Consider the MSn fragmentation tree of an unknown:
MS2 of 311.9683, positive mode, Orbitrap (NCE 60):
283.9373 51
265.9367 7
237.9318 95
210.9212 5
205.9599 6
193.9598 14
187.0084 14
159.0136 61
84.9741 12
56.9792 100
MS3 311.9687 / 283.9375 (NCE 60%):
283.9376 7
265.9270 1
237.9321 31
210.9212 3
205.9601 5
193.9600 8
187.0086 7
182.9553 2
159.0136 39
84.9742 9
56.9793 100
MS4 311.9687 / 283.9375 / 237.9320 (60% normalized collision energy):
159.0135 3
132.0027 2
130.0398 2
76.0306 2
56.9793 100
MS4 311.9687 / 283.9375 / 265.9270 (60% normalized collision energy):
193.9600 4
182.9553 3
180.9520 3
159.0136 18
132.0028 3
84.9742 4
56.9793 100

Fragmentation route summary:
C12H11BrNO2S+, minus C2H4 gives C10H7BrNO2S+, minus CH2O2 gives C9H5BrNS+
C12H11BrNO2S+, minus C2H4 gives C10H7BrNO2S+, minus H2O gives C10H5BrNOS+
{"adduct": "[M+H]+", "formula": "C12H10BrNO2S", "smiles": "CCOC(=O)c1csc(-c2ccccc2Br)n1"}
